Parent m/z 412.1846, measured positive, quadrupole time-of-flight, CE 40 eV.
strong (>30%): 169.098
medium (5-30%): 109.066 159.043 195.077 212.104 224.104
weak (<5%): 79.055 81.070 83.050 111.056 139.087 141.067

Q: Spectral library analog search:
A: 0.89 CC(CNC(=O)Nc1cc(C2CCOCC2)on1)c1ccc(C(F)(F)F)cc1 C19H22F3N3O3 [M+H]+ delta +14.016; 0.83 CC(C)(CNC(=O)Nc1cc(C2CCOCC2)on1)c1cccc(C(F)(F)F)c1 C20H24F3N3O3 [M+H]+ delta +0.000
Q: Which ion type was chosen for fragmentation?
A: [M+H]+
Q: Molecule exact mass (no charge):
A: 411.1770
Q: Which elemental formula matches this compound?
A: C20H24F3N3O3
Q: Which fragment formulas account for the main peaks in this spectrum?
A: 224.104 C10H14N3O3+; 212.104 C9H14N3O3+; 195.077 C9H11N2O3+
Q: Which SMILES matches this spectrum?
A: CC(C)(CNC(=O)Nc1cc(C2CCOCC2)on1)c1ccc(C(F)(F)F)cc1
